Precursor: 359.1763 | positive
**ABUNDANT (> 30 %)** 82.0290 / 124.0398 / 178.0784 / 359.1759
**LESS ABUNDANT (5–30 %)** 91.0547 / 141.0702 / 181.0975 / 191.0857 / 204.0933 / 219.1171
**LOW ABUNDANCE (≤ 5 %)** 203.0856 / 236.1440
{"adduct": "[M+H]+", "neutral_mass": "358.1681", "candidate_formulas": "C12H27FN4O5S (+1.1 ppm), C23H22N2O2 (+2.5 ppm), C14H25F3N2O5 (-7.1 ppm), C15H29F2O5P (-8.5 ppm); 66 CHNOPSFCl formulas within 10 ppm", "formula": "C23H22N2O2", "smiles": "Cc1noc(C)c1C(=O)NCC1CC2c3ccccc3C1c1ccccc12", "instrument": "Bruker timsTOF Pro 2", "collision_energy": "20/40/60 eV combined", "ccs": "185.2"}
